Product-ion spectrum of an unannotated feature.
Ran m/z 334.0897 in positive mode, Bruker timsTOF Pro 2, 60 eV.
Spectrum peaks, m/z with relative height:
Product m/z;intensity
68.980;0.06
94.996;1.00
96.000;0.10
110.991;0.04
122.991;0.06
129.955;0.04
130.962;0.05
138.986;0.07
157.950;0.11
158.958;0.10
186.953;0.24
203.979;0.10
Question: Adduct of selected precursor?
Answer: [M+H]+
Question: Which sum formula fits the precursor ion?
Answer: C12H20N3O4S2+
Question: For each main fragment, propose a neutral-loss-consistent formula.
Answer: 203.979 C6H6NO3S2+, 186.953 C6H3O3S2+, 94.996 C5H3S+
Question: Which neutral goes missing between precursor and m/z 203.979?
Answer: C6H14N2O
Question: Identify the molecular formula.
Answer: C12H19N3O4S2
Question: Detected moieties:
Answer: amide, alcohol, tertiary amine, sulfonamide, piperazine, thiophene
Question: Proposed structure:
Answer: Cc1sc(C(=O)N2CCN(CCO)CC2)cc1S(N)(=O)=O
